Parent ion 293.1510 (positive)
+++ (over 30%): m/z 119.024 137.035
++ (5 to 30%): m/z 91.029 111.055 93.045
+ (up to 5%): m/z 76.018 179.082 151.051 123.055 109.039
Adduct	[M+H]+
Candidate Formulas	C8H20N8O2S (+2.5 ppm), C15H20N2O4 (+4.8 ppm), C13H22F2N2OS (+5.6 ppm), C9H21N6O3P (+8.4 ppm), C20H20O2 (-8.9 ppm); 24 CHNOPSFCl formulas within 10 ppm
Formula	C15H20N2O4
Smiles	C1CC(O)(C(=O)Nc2ccc(OC3CCCC3)nc2)CO1
Name	N-[6-(cyclopentyloxy)pyridin-3-yl]-3-hydroxyoxolane-3-carboxamide
Instrument	Bruker timsTOF Pro 2
Collision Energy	60 eV
Ccs	175.6
